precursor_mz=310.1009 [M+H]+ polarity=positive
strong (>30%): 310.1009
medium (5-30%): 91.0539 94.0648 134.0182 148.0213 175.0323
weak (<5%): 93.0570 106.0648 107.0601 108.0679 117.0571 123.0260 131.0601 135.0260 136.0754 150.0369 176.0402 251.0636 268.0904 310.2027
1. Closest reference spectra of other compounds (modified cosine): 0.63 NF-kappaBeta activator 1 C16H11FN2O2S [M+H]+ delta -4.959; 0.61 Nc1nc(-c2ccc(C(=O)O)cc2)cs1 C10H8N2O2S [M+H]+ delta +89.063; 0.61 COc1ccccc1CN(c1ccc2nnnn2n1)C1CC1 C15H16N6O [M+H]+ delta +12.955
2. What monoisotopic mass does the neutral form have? 309.0936
3. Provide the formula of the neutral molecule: C17H15N3OS
4. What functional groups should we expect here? amide; aniline nitrogen; benzene ring; thiazole
5. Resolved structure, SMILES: CC(=O)Nc1ccc(Nc2nc(-c3ccccc3)cs2)cc1
6. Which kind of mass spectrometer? Orbitrap ID-X
7. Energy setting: NCE 20/60 merged
